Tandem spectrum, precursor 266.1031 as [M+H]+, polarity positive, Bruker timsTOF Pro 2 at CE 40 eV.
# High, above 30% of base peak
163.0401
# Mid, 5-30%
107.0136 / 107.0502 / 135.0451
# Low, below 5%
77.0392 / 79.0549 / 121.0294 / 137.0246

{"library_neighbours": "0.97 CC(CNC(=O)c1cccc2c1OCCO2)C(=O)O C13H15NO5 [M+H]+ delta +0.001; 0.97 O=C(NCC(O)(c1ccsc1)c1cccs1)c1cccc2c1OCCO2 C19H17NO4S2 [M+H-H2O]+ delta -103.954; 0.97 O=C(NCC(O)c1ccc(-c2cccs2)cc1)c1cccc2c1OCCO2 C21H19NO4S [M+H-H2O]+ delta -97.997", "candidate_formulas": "C14H11N5O (-2.0 ppm), C13H15NO5 (+3.0 ppm), C11H17F2NO2S (+3.8 ppm), C8H16ClF4N3 (-4.0 ppm), C11H20FNOS2 (-4.6 ppm); 18 CHNOPSFCl formulas within 10 ppm", "formula": "C13H15NO5", "fragments": "163.0401 C9H7O3+; 135.0451 C8H7O2+; 121.0294 C7H5O2+; 107.0502 C7H7O+; 107.0136 C6H3O2+", "rdbe": "7", "smiles": "c12c(cccc1C(=O)NCCCC(=O)O)OCCO2", "name": "4-[(2,3-dihydro-1,4-benzodioxin-5-yl)formamido]butanoic acid"}
